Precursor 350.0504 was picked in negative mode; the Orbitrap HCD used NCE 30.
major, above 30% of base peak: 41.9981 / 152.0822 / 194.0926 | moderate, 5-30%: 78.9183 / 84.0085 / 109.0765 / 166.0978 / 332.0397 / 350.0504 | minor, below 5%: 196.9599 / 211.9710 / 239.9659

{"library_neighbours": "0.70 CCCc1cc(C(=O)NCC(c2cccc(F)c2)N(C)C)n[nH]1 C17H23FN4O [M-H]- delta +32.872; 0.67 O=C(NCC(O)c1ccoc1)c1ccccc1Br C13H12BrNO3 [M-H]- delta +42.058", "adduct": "[M-H]-", "formula": "C15H18BrN3O2", "fragments": "194.0926 C9H12N3O2-, 152.0822 C7H10N3O-, 109.0765 C6H9N2-, 78.9183 Br-, 41.9981 CNO-", "groups": "amide, alcohol, benzene ring, pyrazole, aryl bromide", "smiles": "O=C(NCC(O)c1cccc(Br)c1)c1cc(CCC)[nH]n1"}
